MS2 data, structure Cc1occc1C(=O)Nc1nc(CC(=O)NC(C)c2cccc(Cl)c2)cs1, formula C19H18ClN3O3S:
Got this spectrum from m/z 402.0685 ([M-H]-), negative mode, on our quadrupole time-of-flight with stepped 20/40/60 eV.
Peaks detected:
- [113.018, 0.181] = C4H5N2S-
- [141.002, 0.058]
- [149.036, 0.491]
- [187.051, 0.021]
- [221.039, 0.909] = C10H9N2O2S-
- [402.068, 1.000] = C19H17ClN3O3S-
CCS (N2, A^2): 196.3
